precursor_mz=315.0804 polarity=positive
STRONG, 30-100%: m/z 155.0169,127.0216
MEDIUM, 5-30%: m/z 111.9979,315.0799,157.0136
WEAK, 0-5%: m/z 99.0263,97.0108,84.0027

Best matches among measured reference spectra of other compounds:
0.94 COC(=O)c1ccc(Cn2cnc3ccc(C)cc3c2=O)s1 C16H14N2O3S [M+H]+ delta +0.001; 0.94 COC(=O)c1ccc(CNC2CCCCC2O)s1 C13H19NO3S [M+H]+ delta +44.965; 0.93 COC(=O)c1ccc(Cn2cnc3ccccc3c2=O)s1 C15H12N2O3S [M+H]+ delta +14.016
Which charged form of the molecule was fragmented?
[M+H]+
Formula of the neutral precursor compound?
C16H14N2O3S
Assigned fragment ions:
155.0169 C7H7O2S+, 127.0216 C6H7OS+, 111.9979 C5H4OS+
Compound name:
methyl 5-[(8-methyl-4-oxo-3,4-dihydroquinazolin-3-yl)methyl]thiophene-2-carboxylate
Top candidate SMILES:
COC(=O)c1ccc(Cn2cnc3c(C)cccc3c2=O)s1
Instrument:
Bruker timsTOF Pro 2
Which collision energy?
20/40/60 eV combined
CCS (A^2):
175.1
